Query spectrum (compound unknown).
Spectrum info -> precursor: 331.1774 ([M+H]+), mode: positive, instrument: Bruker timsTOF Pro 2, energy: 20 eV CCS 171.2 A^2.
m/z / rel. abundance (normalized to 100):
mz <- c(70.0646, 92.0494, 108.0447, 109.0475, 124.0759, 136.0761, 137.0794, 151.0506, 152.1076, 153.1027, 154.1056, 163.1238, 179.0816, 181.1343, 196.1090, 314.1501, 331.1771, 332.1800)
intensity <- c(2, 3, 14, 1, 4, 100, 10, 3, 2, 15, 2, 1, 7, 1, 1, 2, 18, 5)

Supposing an [M+H]+ ion, M works out to 331.1774 - 1.0073 = 330.1701 Da.
My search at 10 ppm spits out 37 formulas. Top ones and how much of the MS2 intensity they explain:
C14H23FN4O4 -0.6 ppm, 96%
C17H22N4O3 +2.8 ppm, 96%
C11H23N8O2P +6.0 ppm, 91%
C14H26N4O3S -7.4 ppm, 94%
C10H19FN10O2 +7.5 ppm, 91%
Candidate C17H22N4O3 preferred (+2.8 ppm, RDBE 9); candidates such as C14H23FN4O4 achieve the same coverage only with more heteroatom kinds.
Sub-formulas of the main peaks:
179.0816 C9H11N2O2+, loss of C8H12N2O
153.1027 C8H13N2O+, loss of C9H10N2O2
136.0761 C8H10NO+, loss of C9H13N3O2
124.0759 C7H10NO+, loss of C10H13N3O2
108.0447 C6H6NO+, loss of C11H17N3O2
Cleavage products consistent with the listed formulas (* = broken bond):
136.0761 *Cc1cccnc1OCC
124.0759 *c1cccnc1OCC
Conclusion: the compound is CCOc1ncccc1CNC(=O)N1CCCC1c1cc(C)no1, formula C17H22N4O3.
